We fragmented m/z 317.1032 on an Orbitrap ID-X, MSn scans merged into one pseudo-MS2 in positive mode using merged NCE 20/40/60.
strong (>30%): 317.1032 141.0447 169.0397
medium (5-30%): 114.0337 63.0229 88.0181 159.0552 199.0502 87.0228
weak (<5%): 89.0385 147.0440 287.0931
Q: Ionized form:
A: [M+H]+
Q: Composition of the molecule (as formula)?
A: C18H12N4O2
Q: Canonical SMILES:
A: c1ccc(-c2nc3nccc(-c4ccc5c(c4)OCO5)n3n2)cc1
